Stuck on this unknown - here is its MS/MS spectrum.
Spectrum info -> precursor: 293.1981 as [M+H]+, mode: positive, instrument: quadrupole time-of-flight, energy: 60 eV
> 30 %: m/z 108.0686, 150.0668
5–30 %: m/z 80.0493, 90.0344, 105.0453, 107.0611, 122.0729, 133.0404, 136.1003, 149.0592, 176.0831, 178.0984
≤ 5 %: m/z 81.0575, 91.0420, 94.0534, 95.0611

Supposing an [M+H]+ ion, M works out to 293.1981 - 1.0073 = 292.1908 Da.
For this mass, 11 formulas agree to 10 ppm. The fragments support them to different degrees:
C8H24N10S +0.7 ppm, 32%
C15H24N4O2 +3.1 ppm, 97%
C8H21FN10O +8.4 ppm, 50%
C10H22F2N8 -9.3 ppm, 37%
Top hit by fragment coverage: C15H24N4O2 [+3.1 ppm, RDBE 6]
MS2 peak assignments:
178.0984 C9H12N3O+, loss of C6H13NO
150.0668 C7H8N3O+, loss of C8H17NO
133.0404 C7H5N2O+, loss of C8H20N2O
108.0686 C6H8N2+, loss of C9H17N2O2
107.0611 C6H7N2+, loss of C9H18N2O2
Annotation: CCNc1cc(CNC(=O)N2CCC(CO)CC2)ccn1, C15H24N4O2
